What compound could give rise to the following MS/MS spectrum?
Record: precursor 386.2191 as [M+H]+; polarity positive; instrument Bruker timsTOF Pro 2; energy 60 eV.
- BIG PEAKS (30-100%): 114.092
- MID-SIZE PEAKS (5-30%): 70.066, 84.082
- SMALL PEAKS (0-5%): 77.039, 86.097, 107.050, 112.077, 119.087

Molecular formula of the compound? C20H27N5O3. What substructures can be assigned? tertiary amine; urea; benzene ring; morpholine; pyrazole. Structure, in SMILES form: CC1CN(C(=O)Nc2ccn(CCN3CCOCC3)n2)Cc2ccccc2O1.
